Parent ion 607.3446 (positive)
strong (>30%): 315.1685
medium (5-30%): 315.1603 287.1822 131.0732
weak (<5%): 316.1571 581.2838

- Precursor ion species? [2M+Na]+
- Based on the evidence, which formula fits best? C16H24N2O3
- What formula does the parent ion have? C32H48N4NaO6+
- Annotate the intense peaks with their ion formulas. 315.1685 C16H24N2NaO3+
- What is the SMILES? O=C(NC(C)CCC1CCCO1)c1c(C)cc(C)[nH]c1=O
- Record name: 4,6-dimethyl-2-oxo-N-[4-(oxolan-2-yl)butan-2-yl]-1,2-dihydropyridine-3-carboxamide
- Instrument: Bruker timsTOF Pro 2
- Which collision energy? 20 eV
